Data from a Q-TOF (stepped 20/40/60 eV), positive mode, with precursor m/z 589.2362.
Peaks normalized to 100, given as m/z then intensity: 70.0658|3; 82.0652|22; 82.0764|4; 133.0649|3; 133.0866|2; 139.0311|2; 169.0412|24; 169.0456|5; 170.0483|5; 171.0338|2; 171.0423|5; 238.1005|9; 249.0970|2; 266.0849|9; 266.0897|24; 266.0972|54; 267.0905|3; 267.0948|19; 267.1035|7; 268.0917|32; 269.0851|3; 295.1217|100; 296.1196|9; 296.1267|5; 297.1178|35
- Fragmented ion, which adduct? [2M+H]+
- Chemical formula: C15H19ClN2O2
- Which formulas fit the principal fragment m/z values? 238.1005 C13H17ClNO+; 169.0412 C9H10ClO+; 133.0649 C9H9O+; 82.0652 C5H8N+
- Identify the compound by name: N-[(1R,5S,6R)-3-azabicyclo[3.1.0]hexan-6-yl]-2-(4-chloro-3,5-dimethylphenoxy)acetamide
- 2D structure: Cc1cc(OCC(=O)NC2C3CNCC32)cc(C)c1Cl
